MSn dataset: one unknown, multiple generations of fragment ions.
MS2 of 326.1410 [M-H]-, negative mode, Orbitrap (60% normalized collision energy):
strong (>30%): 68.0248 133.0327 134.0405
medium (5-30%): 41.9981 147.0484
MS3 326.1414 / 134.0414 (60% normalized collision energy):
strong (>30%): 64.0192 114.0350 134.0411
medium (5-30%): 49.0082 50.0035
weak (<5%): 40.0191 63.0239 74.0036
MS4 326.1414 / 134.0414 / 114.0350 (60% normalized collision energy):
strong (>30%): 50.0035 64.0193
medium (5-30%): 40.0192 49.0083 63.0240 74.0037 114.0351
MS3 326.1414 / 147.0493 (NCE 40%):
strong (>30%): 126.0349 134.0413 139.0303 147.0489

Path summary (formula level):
C17H17FN5O-, minus C9H12N4O gives C8H5FN-, minus FH gives C8H4N-
Candidate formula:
C17H18FN5O
Molecular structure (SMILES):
O=C(c1cc2cc(F)ccc2[nH]1)N1CCCC(Cn2ccnn2)C1
